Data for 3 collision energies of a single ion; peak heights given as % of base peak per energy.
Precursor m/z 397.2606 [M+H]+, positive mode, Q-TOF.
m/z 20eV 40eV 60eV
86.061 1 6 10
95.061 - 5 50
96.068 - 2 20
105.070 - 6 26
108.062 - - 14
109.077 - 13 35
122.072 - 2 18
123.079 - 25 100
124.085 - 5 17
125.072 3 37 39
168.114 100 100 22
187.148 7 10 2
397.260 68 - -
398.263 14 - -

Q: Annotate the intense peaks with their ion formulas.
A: 187.148 C14H19+; 168.114 C8H14N3O+; 125.072 C6H9N2O+; 122.072 C6H8N3+; 109.077 C6H9N2+; 105.070 C8H9+; 95.061 C5H7N2+
Q: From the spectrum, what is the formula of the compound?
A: C23H32N4O2
Q: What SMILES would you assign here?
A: C1C(c2cnn(C)c2)OCCN1C(=O)NCCc1ccc(C2CCCCC2)cc1
